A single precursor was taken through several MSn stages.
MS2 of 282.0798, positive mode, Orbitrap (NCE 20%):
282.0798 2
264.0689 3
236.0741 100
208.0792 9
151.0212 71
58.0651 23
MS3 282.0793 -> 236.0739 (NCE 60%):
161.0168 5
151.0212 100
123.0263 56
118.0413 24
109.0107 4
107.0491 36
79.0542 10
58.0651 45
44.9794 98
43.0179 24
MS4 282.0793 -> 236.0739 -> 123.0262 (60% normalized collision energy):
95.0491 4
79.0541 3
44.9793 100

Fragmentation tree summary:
C13H16NO4S+ -(CH2O2)-> C12H14NO2S+ -(C5H7NO2)-> C7H7S+
Q: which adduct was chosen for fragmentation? [M+H]+
Based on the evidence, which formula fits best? C13H15NO4S
Candidate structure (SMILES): CC(C)(NC(=O)C1CSc2ccccc2O1)C(=O)O
